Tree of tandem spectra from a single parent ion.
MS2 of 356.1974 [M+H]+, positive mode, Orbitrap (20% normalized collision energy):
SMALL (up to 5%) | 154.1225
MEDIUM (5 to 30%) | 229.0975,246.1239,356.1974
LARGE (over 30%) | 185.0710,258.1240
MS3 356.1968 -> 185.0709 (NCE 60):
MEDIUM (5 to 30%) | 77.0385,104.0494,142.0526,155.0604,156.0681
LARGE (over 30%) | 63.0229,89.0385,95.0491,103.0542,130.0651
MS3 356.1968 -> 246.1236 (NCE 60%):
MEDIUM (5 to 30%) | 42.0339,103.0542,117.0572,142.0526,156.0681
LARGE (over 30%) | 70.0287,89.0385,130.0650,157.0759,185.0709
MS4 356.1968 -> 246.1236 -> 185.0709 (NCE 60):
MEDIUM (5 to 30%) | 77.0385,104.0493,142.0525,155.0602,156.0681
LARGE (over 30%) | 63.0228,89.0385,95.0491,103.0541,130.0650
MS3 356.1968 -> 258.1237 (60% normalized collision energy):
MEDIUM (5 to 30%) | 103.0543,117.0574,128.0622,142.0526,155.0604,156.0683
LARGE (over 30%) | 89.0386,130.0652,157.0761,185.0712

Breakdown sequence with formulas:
C20H26N3O3+ -(C9H17NO2)-> C11H9N2O+
C20H26N3O3+ -(C7H10O)-> C13H16N3O2+ -(C2H7NO)-> C11H9N2O+
C20H26N3O3+ -(C6H10O)-> C14H16N3O2+
Molecular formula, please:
C20H25N3O3
Which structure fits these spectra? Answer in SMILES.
Cc1cc(C(=O)N2CCOC3(CCOCC3)CC2)ccc1-n1cccn1
